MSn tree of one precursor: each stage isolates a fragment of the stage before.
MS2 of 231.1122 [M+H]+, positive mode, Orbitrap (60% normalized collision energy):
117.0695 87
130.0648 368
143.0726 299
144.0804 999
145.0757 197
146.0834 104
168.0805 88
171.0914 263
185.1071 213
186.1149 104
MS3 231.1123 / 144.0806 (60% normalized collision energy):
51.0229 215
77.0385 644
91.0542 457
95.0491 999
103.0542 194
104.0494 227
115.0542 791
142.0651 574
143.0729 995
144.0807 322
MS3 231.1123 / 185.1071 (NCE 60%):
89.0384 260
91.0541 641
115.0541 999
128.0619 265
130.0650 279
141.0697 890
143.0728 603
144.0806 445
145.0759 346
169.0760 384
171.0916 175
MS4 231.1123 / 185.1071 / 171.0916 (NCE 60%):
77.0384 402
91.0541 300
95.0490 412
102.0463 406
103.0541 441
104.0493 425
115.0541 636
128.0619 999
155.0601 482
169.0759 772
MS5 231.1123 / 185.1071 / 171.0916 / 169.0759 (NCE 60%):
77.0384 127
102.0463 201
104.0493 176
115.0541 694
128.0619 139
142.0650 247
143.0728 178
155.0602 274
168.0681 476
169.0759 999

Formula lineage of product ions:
C13H15N2O2+, minus CH2O2 gives C12H13N2+, minus CH2 gives C11H11N2+, minus H2 gives C11H9N2+
Elemental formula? C13H14N2O2
Write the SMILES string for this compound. c1(CC(=O)O)ccc(-n2nc(C)cc2C)cc1
